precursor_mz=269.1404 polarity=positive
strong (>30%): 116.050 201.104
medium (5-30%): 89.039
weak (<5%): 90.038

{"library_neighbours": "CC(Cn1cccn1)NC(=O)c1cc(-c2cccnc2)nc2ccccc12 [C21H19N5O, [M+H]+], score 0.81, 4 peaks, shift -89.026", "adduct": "[M+H]+", "neutral_mass": "268.1324", "candidate_formulas": "C15H16N4O (+2.7 ppm), C11H21FO6 (+3.4 ppm), C15H24S2 (+4.4 ppm), C7H20N6O3S (+5.1 ppm), C11H22ClFN2O2 (-8.4 ppm); 18 CHNOPSFCl formulas within 10 ppm", "formula": "C15H16N4O", "rdbe": "10", "smiles": "N#Cc1ccc(CNC(=O)CCCn2ccnc2)cc1", "name": "N-[(4-cyanophenyl)methyl]-4-(1H-imidazol-1-yl)butanamide", "instrument": "Bruker timsTOF Pro 2", "collision_energy": "20/40/60 eV combined", "ccs": "162.8"}
